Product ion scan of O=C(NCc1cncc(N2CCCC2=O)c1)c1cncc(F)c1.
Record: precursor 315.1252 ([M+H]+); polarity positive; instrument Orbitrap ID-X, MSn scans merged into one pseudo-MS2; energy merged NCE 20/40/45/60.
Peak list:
strong (>30%): 65.0385 175.0866 [C10H11N2O+] 315.1253 [C16H16FN4O2+]
medium (5-30%): 80.0493 [C5H6N+] 91.0416 96.0242 [C5H3FN+] 120.0681 [C7H8N2+] 124.0191 [C6H3FNO+] 130.0650 [C9H8N+] 132.0681 [C8H8N2+] 133.0759 [C8H9N2+] 147.0916 [C9H11N2+] 148.0756 171.0553 [C10H7N2O+]
weak (<5%): 76.0181 [C5H2N+] 92.0494 [C6H6N+] 105.0446 [C6H5N2+] 106.0650 119.0603 [C7H7N2+] 120.0806
